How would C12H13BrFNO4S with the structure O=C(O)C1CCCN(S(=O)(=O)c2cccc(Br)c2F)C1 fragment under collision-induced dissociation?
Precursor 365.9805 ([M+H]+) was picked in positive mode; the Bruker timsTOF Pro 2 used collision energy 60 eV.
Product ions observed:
94.022 Th / 16 (C6H3F+)
142.950 Th / 20
172.941 Th / 100 (C6H3BrF+)
236.901 Th / 11 (C6H3BrFO2S+)
Ion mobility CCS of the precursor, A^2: 162.7
